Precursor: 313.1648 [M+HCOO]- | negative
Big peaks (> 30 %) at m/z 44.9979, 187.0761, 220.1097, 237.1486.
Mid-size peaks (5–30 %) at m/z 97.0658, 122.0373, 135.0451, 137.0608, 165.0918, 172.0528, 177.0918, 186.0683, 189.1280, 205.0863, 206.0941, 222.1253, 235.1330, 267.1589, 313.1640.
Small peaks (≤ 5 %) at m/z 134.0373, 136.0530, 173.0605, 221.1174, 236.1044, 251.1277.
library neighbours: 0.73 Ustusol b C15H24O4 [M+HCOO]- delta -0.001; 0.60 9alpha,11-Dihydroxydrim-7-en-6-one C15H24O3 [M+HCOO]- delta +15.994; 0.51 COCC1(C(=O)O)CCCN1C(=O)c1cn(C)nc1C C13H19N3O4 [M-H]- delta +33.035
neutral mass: 268.1675
candidate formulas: C9H25N4O3P (+0.6 ppm), C16H25FS (+1.9 ppm), C8H21FN6O3 (+2.5 ppm), C15H24O4 (-3.2 ppm); 6 CHNOPSFCl formulas within 5 ppm
formula: C15H24O4
fragments: 237.1486 C14H21O3-; 220.1097 C13H16O3-; 187.0761 C12H11O2-
class: Carbonyl compounds
np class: Terpenoids; Sesquiterpenoids
smiles: CC1=CC(=O)C2C(C)(C)C(O)CCC2(C)C1(O)CO
name: Ustusol a
main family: Trichocomaceae
instrument: Orbitrap ID-X, MSn scans merged into one pseudo-MS2
collision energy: NCE 15/20/40/60 merged
